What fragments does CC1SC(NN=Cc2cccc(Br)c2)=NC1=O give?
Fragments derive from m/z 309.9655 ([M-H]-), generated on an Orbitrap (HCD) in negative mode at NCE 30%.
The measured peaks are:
above 30% of base peak: 221.9666 [C8H5BrN3-] 309.9649 [C11H9BrN3OS-]. 5-30%: 57.9752 [CNS-] 129.0123 [C4H5N2OS-]. below 5%: 193.9605 194.9555 [C7H4BrN2-].
